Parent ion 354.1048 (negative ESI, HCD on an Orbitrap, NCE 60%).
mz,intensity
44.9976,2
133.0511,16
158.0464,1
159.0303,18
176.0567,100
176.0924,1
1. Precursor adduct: [M+HCOO]-
2. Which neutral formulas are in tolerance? C9H19ClF3N3O3 (-0.3 ppm), C12H23NO4S2 (-0.8 ppm), C10H17F2N5O2S (-1.6 ppm), C12H15N5O5 (-2.3 ppm); 18 CHNOPSFCl formulas within 5 ppm
3. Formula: C12H15N5O5
4. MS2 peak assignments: 133.0511 C5H9O4-
5. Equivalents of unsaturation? 8
6. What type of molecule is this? Pyrrolopyrimidine nucleosides and nucleotides
7. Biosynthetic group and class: Carbohydrates; Nucleosides; Purine nucleos(t)ides
8. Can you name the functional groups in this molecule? amide; alcohol; pyrimidine
9. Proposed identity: sangivamycin
10. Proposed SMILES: NC(=O)c1cn(C2OC(CO)C(O)C2O)c2ncnc(N)c12
